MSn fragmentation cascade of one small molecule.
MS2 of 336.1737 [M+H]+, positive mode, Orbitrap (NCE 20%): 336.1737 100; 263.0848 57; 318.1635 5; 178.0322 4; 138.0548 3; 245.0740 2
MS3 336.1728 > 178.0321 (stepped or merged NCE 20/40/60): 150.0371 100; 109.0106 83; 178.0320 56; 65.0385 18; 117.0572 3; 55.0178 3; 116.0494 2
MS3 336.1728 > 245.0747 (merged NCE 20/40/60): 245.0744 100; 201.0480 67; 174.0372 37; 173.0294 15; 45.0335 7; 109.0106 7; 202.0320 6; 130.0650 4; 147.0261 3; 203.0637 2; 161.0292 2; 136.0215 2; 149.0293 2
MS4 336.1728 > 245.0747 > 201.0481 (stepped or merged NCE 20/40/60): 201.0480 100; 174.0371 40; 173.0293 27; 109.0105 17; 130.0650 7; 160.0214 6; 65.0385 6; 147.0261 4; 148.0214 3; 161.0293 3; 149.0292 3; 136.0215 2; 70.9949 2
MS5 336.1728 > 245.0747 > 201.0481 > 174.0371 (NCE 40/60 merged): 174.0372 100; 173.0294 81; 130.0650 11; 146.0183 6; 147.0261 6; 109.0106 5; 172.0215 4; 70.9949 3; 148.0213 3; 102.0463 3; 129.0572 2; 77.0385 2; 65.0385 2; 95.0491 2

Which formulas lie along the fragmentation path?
C17H26N3O2S+ -(C8H18N2O)-> C9H8NOS+
C17H26N3O2S+ -(C4H13NO)-> C13H13N2OS+ -(C2H4O)-> C11H9N2S+ -(CHN)-> C10H8NS+
Q: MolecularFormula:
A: C17H25N3O2S
Q: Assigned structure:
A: CCN(CC)CCNC(=O)CC1CSc2ccccc2NC1=O
